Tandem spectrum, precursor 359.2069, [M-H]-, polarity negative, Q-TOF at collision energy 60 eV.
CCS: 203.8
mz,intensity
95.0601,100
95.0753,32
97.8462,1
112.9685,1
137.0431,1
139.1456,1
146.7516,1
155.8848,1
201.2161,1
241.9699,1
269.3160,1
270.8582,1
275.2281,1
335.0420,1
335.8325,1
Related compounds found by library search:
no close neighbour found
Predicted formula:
C17H27F3N4O
Which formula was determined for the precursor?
C17H26F3N4O-
How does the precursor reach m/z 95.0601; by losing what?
C12H19F3N2O
Identify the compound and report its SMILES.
CCc1nccn1C1CCCN(C(=O)NC(C(C)CC)C(F)(F)F)C1
